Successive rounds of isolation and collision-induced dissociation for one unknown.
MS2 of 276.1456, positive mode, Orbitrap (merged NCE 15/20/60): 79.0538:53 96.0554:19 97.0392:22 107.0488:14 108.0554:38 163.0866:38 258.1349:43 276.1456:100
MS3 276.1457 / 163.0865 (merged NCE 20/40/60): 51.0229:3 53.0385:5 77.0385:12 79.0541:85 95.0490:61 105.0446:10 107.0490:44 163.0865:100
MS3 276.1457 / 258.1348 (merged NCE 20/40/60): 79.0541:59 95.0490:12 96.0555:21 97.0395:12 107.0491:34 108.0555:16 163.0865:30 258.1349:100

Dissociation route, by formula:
C13H18N5O2+, minus C4H7N3O gives C9H11N2O+
C13H18N5O2+, minus H2O gives C13H16N5O+
Adduct	[M+H]+
Formula	C13H17N5O2
Smiles	c1(C)noc(C2CC(O)C(CNc3cnccn3)C2)n1
